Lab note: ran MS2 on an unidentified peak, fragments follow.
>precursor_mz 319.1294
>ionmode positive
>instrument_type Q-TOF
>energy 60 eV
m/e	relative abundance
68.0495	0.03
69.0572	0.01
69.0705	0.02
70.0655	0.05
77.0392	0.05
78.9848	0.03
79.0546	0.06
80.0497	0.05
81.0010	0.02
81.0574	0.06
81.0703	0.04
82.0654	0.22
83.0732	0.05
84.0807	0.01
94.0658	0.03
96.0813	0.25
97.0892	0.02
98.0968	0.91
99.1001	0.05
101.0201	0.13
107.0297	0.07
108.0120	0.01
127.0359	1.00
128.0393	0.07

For [M+H]+ the neutral molecule weighs 319.1294 - 1.0073 = 318.1221.
Mass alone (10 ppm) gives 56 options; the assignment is C14H20F2N2O2S, error +2.4 ppm, RDBE 5.
Given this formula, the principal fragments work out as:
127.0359 C7H5F2+, loss of C7H16N2O2S
107.0297 C7H4F+, loss of C7H17FN2O2S
98.0968 C6H12N+, loss of C8H9F2NO2S
96.0813 C6H10N+, loss of C8H11F2NO2S
82.0654 C5H8N+, loss of C9H13F2NO2S
81.0574 C5H7N+, loss of C9H14F2NO2S
79.0546 C6H7+, loss of C8H14F2N2O2S
Substructure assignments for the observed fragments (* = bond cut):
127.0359 *Cc1cccc(F)c1F
98.0968 *C1CCN(*)CC1C
96.0813 *C1CCN(*)CC1C
The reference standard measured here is N-[(2,3-difluorophenyl)methyl]-1-methanesulfonyl-3-methylpiperidin-4-amine, C14H20F2N2O2S, CC1CN(S(C)(=O)=O)CCC1NCc1cccc(F)c1F.
